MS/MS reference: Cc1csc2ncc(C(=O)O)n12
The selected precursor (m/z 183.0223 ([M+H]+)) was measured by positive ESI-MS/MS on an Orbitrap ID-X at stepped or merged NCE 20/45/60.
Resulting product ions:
55.029 23
70.995 43
71.990 119
72.003 40
93.044 26
95.060 39
99.001 89
100.009 57
106.052 50
112.021 25
137.017 26
139.032 361
183.022 999
